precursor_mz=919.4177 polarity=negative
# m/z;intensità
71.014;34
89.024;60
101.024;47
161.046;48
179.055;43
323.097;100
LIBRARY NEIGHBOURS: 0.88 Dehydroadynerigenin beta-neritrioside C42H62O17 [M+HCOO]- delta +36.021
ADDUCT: [M+HCOO]-
FORMULA: C42H66O19
CLASS: Steroid lactones
GROUPS: lactone, alcohol, methoxy, glycoside, steroid-type tetracycle
SMILES: COC1C(O)C(OC2CCC3(C)C(CCC4C3CCC35COC6(COC(=O)C6)C3CCC45O)C2)OC(C)C1OC1OC(CO)C(OC2OC(CO)C(O)C(O)C2O)C(O)C1O
INSTRUMENT: Orbitrap ID-X
COLLISION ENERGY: 20% (normalized)
